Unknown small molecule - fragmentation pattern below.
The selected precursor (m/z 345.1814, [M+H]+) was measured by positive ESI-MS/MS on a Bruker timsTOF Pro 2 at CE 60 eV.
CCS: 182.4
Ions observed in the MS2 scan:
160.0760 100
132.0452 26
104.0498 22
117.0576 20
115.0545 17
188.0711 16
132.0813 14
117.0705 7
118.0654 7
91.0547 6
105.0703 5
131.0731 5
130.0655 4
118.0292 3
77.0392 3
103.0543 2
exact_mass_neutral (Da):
344.1736
Formula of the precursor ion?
C19H25N2O4+
Major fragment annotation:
160.0760 C10H10NO+; 132.0452 C8H6NO+; 104.0498 C7H6N+
Any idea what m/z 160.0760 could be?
C10H10NO+
If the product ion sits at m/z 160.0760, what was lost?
C9H15NO3
Which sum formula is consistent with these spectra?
C19H24N2O4
Degrees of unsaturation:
9
Substructure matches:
ester; amide; lactam; benzene ring; piperidine
Which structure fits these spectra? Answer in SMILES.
CCOC(=O)C1CCCN(C(=O)c2cccc(N3CCCC3=O)c2)C1
What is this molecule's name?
ethyl 1-[3-(2-oxopyrrolidin-1-yl)benzoyl]piperidine-3-carboxylate
